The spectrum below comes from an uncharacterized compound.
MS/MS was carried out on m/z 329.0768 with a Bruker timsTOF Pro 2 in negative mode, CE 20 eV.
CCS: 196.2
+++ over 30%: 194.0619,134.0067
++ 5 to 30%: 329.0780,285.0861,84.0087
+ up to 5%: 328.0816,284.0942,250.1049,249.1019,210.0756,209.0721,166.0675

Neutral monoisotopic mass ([M-H]-): 329.0768 + 1.0073 = 330.0841 Da
Formula: C17H15FN2O2S, +0.8 ppm, RDBE 11 (one of 81 candidates at 10 ppm).
Major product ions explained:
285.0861 C16H14FN2S-, loss of CO2
194.0619 C10H9FNO2-, loss of C7H5NS
134.0067 C7H4NS-, loss of C10H10FNO2
84.0087 C3H2NO2-, loss of C14H12FNS
Possible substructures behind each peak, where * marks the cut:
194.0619 *C(=O)NC(CO)Cc1ccc(F)cc1
134.0067 *c1snc2ccccc12
84.0087 *C(=O)NC(*)CO
What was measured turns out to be O=C(NC(CO)Cc1ccc(F)cc1)c1snc2ccccc12, i.e. C17H15FN2O2S.
